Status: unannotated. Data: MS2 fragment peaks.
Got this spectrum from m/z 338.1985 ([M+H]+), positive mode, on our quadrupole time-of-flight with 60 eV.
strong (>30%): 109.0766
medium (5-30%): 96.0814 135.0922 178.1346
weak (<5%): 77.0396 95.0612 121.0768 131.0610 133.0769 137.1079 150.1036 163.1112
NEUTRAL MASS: 337.1903
FRAGMENTS: 178.1346 C10H16N3+; 150.1036 C8H12N3+; 137.1079 C8H13N2+; 135.0922 C8H11N2+; 131.0610 C8H7N2+; 109.0766 C6H9N2+; 96.0814 C6H10N+; 95.0612 C5H7N2+
FORMULA: C19H23N5O
SMILES: Cn1ccnc1C1CCCN(CCc2nc(-c3ccccc3)no2)C1
